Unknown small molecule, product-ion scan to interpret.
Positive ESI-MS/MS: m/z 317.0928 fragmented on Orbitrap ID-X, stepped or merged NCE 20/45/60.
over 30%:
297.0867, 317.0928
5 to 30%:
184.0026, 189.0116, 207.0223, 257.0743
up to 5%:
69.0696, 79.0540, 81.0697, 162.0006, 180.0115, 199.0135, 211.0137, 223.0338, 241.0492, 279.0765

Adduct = [M+H]+
Formula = C14H15F3N2OS
Smiles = c1ccc(C(F)(F)F)c2nc(N3CCC(CO)CC3)sc12
